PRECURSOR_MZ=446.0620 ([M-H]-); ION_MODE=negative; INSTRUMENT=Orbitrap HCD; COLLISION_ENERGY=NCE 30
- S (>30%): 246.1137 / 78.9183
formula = C21H22BrNO5
smiles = CCOC(=O)C1=C(CC)NC2=C(C(=O)CCC2)C1c1cc2c(cc1Br)OCO2
name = ethyl 4-(6-bromo-1,3-benzodioxol-5-yl)-2-ethyl-5-oxo-1,4,5,6,7,8-hexahydro-3-quinolinecarboxylate
